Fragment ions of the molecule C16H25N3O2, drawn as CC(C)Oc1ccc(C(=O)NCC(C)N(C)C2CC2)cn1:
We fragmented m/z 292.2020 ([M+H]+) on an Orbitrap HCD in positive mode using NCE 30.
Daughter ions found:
S (above 30% of base peak): m/z 179.0816 [C9H11N2O2+] / 221.1287 [C12H17N2O2+]
M (5-30%): m/z 109.0759 [C6H9N2+] / 122.0236 [C6H4NO2+] / 152.0818
W (below 5%): m/z 135.0555 [C7H7N2O+]
